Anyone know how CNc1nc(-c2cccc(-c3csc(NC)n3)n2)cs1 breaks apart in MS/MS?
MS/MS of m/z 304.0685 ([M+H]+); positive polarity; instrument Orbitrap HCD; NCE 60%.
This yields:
peak_mz:163.0324; rel:33; ann:C8H7N2S+ / peak_mz:174.0247; rel:25; ann:C9H6N2S+ / peak_mz:176.0278; rel:41; ann:C8H6N3S+ / peak_mz:179.9937; rel:63 / peak_mz:189.0355; rel:26; ann:C9H7N3S+ / peak_mz:190.0433; rel:30; ann:C9H8N3S+ / peak_mz:195.0045; rel:84 / peak_mz:207.0047; rel:84 / peak_mz:217.0545; rel:73 / peak_mz:222.0157; rel:100 / peak_mz:230.0622; rel:54 / peak_mz:233.0078; rel:37 / peak_mz:236.0313; rel:86 / peak_mz:248.0308; rel:61 / peak_mz:263.0420; rel:93 / peak_mz:288.0375; rel:22; ann:C12H10N5S2+
